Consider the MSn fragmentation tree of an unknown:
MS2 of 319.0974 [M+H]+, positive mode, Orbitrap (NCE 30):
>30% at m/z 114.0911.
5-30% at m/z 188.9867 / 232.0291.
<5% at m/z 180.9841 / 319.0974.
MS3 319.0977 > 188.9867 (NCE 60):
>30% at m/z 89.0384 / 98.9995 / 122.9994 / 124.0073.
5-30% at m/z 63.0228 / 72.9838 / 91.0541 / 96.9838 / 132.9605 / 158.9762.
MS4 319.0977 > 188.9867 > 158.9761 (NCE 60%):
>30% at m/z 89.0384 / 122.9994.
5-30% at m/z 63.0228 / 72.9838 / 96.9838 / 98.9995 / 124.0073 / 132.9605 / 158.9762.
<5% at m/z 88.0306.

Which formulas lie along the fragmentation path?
C14H21Cl2N2O2+ -(C6H14N2O)-> C8H7Cl2O+ -(CH2O)-> C7H5Cl2+
Question: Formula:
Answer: C14H20Cl2N2O2
Question: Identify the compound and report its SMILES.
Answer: COc1c(Cl)cc(Cl)cc1CNCCN1CCOCC1
Question: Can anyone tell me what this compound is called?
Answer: N-(3,5-dichloro-2-methoxybenzyl)-2-(morpholin-4-yl)ethanamine
